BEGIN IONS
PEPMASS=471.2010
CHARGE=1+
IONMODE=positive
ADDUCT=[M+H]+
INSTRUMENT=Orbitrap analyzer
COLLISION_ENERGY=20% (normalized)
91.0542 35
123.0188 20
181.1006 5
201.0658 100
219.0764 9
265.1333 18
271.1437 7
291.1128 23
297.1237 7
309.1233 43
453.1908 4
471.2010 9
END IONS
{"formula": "C27H26N4O4", "groups": "amide, methoxy, benzene ring, pyrazole", "smiles": "COc1ccc(NC(C)=O)cc1NC(=O)c1cn(Cc2ccccc2)nc1OCc1ccccc1"}
